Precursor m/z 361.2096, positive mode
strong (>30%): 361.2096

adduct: [M+Na]+
formula: C18H30N2O4
instrument: Orbitrap ID-X
collision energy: NCE 20%
